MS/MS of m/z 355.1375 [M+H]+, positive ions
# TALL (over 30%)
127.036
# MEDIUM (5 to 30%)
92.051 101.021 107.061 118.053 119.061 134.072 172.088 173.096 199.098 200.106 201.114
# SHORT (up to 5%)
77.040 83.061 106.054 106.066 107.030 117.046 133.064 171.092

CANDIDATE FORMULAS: C8H21F3N6O4S (+1.5 ppm), C18H21ClF2N2O (-2.3 ppm), C19H16F2N4O (+2.8 ppm), C19H19FN4S (-3.5 ppm), C14H25ClFN2O3P (+7.6 ppm); 83 CHNOPSFCl formulas within 10 ppm
FORMULA: C19H16F2N4O
FRAGMENTS: 199.098 C11H11N4+, 127.036 C7H5F2+
GROUPS: amide, benzene ring, aryl fluoride
SMILES: O=C(Cc1ccc(F)cc1F)Nc1cccc(-c2nc(C3CC3)n[nH]2)c1
NAME: N-[3-(3-cyclopropyl-1H-1,2,4-triazol-5-yl)phenyl]-2-(2,4-difluorophenyl)acetamide
INSTRUMENT: Bruker timsTOF Pro 2
COLLISION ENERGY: 60 eV
CCS: 192.3
